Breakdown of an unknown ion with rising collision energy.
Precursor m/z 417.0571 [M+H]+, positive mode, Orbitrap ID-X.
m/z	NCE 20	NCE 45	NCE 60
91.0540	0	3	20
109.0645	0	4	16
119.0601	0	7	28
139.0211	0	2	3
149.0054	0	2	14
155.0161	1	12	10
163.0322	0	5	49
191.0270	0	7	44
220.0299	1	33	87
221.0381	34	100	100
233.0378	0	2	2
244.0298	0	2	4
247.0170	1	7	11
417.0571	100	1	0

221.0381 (C10H9N2O2S+) becomes the base peak at high energy, while 417.0571 (C19H17N2O5S2+) holds that role at low energy.
fragments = 247.0170 C11H7N2O3S+, 221.0381 C10H9N2O2S+, 191.0270 C9H7N2OS+, 163.0322 C8H7N2S+, 155.0161 C7H7O2S+, 149.0054 C8H5OS+, 91.0540 C7H7+
formula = C19H16N2O5S2
smiles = Cc1ccc(S(=O)(=O)CC(=O)Nc2nc(-c3ccc4c(c3)OCO4)cs2)cc1
